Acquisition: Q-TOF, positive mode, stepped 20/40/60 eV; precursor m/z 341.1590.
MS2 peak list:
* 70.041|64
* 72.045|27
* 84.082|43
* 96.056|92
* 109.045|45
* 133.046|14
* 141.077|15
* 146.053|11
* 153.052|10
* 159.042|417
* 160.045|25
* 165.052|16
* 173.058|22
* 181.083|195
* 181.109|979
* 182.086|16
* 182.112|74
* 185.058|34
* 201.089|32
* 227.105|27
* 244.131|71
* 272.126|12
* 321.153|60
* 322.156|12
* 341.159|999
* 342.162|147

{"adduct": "[M+H]+", "precursor_ion": "C16H20F3N4O+", "formula": "C16H19F3N4O", "smiles": "CC(C(=O)NC(C)(C)Cc1ccc(C(F)(F)F)cc1)n1cncn1"}
